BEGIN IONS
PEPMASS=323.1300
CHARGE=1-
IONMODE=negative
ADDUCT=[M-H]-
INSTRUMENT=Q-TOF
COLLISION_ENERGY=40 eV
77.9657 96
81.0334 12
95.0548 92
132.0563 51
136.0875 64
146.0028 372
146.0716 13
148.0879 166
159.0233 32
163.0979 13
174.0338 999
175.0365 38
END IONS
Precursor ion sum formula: C13H19N6O2S-. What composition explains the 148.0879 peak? C8H10N3-. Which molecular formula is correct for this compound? C13H20N6O2S. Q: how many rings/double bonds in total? 7. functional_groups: sulfonamide; piperidine; imidazole. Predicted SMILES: CCn1cnc(S(=O)(=O)N2CCCCC2c2n[nH]c(C)n2)c1.
